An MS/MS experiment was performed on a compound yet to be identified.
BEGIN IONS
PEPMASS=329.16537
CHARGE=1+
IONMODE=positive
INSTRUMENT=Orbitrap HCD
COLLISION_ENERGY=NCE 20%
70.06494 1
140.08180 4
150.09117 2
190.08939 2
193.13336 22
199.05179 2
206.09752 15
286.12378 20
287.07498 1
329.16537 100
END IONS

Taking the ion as [M+H]+, the neutral mass is 329.16537 - 1.0073 = 328.1581 Da.
Elemental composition C19H21FN2O2 (-1.9 ppm, RDBE 10), picked from 23 formulas within 5 ppm.
Peak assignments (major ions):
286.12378 C17H17FNO2+, loss of C2H5N
206.09752 C12H13FNO+, loss of C7H9NO
193.13336 C11H17N2O+, loss of C8H5FO
Rough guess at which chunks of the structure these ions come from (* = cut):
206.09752 *CCN(CC*)C(=O)Cc1cccc(F)c1
193.13336 *N1CCN(c2ccccc2OC)CC1
Formula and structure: C19H21FN2O2; COc1ccccc1N1CCN(C(=O)Cc2cccc(F)c2)CC1
